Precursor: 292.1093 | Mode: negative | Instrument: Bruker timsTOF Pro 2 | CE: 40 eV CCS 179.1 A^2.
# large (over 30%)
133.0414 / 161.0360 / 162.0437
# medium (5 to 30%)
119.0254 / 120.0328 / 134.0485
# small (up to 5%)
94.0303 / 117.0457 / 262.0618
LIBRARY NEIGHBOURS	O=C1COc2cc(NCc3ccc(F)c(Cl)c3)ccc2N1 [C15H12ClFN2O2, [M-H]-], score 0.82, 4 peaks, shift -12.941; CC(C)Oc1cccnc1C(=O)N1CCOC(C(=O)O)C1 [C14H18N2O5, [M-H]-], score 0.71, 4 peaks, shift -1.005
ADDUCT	[M-H]-
NEUTRAL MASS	293.1164
FORMULA	C17H15N3O2
PRECURSOR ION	C17H14N3O2-
FRAGMENTS	162.0437 C8H6N2O2-; 161.0360 C8H5N2O2-; 134.0485 C7H6N2O-; 133.0414 C7H5N2O-; 120.0328 C6H4N2O-
RDBE	12
SMILES	CC(Nc1ccc2c(c1)OCC(=O)N2)c1cccc(C#N)c1
